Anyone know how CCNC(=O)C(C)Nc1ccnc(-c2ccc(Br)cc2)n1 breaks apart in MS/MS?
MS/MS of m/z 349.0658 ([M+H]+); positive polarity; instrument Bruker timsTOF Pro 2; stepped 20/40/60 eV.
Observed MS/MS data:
95.0611 4 C5H7N2+
181.9607 9
232.9717 9 C10H6BrN2+
249.0025 11
249.9988 7 C10H9BrN3+
276.0134 100 C12H11BrN3+
349.0666 82 C15H18BrN4O+
